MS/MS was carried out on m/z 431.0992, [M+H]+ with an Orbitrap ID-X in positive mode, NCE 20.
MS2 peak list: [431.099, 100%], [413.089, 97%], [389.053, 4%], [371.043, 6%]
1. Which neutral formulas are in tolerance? C17H17F3N4O4S (-0.8 ppm), C12H20F5N2O7P (-2.1 ppm), C16H24F2O7S2 (-2.9 ppm), C12H20F6N4O2S2 (-2.9 ppm), C13H24F5N2O2PS2 (-4.1 ppm); 160 CHNOPSFCl formulas within 5 ppm
2. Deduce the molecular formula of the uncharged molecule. C17H17F3N4O4S
3. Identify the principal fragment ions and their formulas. 413.089 C17H16F3N4O3S+; 389.053 C14H12F3N4O4S+; 371.043 C14H10F3N4O3S+
4. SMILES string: Cc1[nH]nc(C(F)(F)F)c1Cc1sc2c(c1C(=O)O)c(=O)n(C)c(=O)n2C(C)C
